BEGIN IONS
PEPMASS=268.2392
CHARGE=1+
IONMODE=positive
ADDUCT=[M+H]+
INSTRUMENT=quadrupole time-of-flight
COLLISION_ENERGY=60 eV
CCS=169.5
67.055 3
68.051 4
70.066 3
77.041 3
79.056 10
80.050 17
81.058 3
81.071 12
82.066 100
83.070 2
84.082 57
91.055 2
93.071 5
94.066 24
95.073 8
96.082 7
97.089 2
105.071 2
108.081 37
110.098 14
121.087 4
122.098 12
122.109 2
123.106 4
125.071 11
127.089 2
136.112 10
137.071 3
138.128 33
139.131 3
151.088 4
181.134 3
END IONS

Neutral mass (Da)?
267.2311
Report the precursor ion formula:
C15H30N3O+
Fragmentation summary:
138.128 C9H16N+, 122.098 C8H12N+, 110.098 C7H12N+, 108.081 C7H10N+, 94.066 C6H8N+, 84.082 C5H10N+, 82.066 C5H8N+, 80.050 C5H6N+
The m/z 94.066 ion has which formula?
C6H8N+
Q: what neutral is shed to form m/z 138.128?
C6H14N2O
Any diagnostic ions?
84.082 = tetrahydropyridinium (piperidine type)
Formula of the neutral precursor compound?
C15H29N3O
Unsaturation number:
3
Predicted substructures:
tertiary amine, urea, piperidine
Deduced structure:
C=C(C)CN1CCC(NC(=O)NCC(C)(C)C)CC1
